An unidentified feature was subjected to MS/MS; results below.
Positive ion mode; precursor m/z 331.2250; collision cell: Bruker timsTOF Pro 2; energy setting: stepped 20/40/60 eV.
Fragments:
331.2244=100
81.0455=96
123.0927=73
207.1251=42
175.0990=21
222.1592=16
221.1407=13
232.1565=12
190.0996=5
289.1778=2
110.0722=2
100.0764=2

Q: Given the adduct [M+H]+, what is the neutral mass? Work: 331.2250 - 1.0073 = 330.2177 Da.
17 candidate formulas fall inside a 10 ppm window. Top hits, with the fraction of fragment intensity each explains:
C17H26N6O +2.8 ppm, 100%
C17H34N2S2 +4.2 ppm, 80%
C16H30N2O5 +6.8 ppm, 91%
With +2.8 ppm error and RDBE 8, C17H26N6O fits the fragments better than the alternatives.
Top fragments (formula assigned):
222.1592 C12H20N3O+, loss of C5H7N3
221.1407 C11H17N4O+, loss of C6H10N2
207.1251 C10H15N4O+, loss of C7H12N2
190.0996 C10H12N3O+, loss of C7H15N3
175.0990 C9H11N4+, loss of C8H16N2O
123.0927 C7H11N2+, loss of C10H16N4O
81.0455 C4H5N2+, loss of C13H22N4O
Match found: C17H26N6O / COC1CC(c2nc(C3CC3)n[nH]2)N(Cc2ccnn2C(C)C)C1
